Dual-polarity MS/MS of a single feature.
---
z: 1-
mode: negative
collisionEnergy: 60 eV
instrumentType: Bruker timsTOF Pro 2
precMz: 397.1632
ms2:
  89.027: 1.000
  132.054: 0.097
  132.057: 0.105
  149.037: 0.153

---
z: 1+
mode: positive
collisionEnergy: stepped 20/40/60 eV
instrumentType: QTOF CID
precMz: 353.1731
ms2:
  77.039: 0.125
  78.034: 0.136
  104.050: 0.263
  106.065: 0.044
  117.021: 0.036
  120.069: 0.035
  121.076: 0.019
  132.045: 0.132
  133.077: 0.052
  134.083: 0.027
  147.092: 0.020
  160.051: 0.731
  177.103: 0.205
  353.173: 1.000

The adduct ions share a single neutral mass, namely 352.1650 from 397.1632 as [M+HCOO]-; 352.1658 from 353.1731 as [M+H]+.
- Formula: C18H20N6O2
- For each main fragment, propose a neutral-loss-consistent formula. from the [M+H]+ precursor, 177.103 C10H13N2O+, 160.051 C8H6N3O+, 132.045 C8H6NO+, 104.050 C7H6N+, 78.034 C5H4N+
- 2D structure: Cn1nnc2ccc(C(=O)NCc3cccc(N4CCOCC4)n3)cc21
